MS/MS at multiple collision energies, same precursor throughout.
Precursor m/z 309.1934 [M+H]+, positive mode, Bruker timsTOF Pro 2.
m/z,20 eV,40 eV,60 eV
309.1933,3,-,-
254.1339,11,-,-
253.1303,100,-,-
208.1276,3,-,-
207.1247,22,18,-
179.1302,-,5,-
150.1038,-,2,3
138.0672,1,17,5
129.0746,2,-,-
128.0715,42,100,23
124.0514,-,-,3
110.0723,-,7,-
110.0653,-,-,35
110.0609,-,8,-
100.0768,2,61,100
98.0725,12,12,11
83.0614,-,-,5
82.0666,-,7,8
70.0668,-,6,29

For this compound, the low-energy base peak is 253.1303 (C11H17N4O3+) and the high-energy base peak is 100.0768 (C5H10NO+).
1. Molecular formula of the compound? C15H24N4O3
2. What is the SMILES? O=C(O)C1CCCN1CC(=O)Nc1cc(C)nn1C(C)(C)C
